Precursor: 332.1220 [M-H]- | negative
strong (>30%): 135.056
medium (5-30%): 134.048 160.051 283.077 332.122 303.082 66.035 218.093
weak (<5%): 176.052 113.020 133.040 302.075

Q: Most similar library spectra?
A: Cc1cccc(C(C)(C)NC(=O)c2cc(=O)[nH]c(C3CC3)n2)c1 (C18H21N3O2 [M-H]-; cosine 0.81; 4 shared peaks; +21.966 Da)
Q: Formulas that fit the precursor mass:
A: C11H25ClFN3O3S (+1.1 ppm), C17H17F2N3O2 (+1.2 ppm), C9H24N3O8P (-2.5 ppm), C15H19N5O2S (+10.0 ppm); 55 CHNOPSFCl formulas within 10 ppm
Q: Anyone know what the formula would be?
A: C17H17F2N3O2
Q: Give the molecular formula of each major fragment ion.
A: 303.082 C15H11F2N3O2-, 283.077 C15H10FN3O2-, 218.093 C11H12N3O2-, 176.052 C10H7FNO-, 160.051 C8H6N3O-, 135.056 C7H7N2O-, 134.048 C7H6N2O-, 66.035 C4H4N-
Q: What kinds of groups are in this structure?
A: amide; benzene ring; pyrimidine; aryl fluoride
Q: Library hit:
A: 2-cyclopropyl-N-[1-(2,5-difluorophenyl)propyl]-6-oxo-1,6-dihydropyrimidine-4-carboxamide
Q: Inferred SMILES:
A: CCC(NC(=O)c1cc(=O)[nH]c(C2CC2)n1)c1cc(F)ccc1F
Q: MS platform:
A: Bruker timsTOF Pro 2
Q: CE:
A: 40 eV
Q: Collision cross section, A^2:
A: 184.9
